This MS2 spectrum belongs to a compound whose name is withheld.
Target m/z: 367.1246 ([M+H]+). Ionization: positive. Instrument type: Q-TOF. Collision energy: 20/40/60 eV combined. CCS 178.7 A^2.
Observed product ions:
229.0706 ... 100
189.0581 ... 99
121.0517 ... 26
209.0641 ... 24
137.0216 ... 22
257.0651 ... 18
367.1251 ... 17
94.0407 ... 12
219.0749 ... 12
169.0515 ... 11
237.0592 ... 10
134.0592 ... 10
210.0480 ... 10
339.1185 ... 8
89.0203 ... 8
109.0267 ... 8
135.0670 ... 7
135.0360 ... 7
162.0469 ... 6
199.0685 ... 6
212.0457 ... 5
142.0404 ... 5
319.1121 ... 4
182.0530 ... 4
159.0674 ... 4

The [M+H]+ assignment implies a neutral mass of 367.1246 - 1.0073 = 366.1173 Da.
formula_candidates=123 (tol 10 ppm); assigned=C14H13F3N8O; error=+2.4 ppm; rdbe=11
Breaking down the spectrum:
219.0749 C9H10F3N2O+, loss of C5H4N6
210.0480 C9H6F2N3O+, loss of C5H8FN5
199.0685 C9H9F2N2O+, loss of C5H5FN6
109.0267 C4H4F3+, loss of C10H10N8O
89.0203 C4H3F2+, loss of C10H11FN8O
Structure: FC(F)(F)C1(c2nc(C3CC3)no2)CCN(c2nccn3nnnc23)C1 (C14H13F3N8O).
